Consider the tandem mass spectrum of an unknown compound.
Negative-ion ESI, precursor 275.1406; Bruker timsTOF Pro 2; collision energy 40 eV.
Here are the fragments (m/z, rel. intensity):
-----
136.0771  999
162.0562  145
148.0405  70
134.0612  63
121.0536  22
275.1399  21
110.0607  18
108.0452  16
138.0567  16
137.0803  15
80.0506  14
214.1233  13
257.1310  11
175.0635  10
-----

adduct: [M-H]-
neutral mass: 276.1474
precursor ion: C15H19N2O3-
fragments: 162.0562 C9H8NO2-; 148.0405 C8H6NO2-; 136.0771 C8H10NO-; 134.0612 C8H8NO-
formula: C15H20N2O3
rdbe: 7
groups: amide, lactam, phenol, benzene ring
smiles: Cc1ccc(NC(=O)C2CCCCC(=O)N2)c(C)c1O
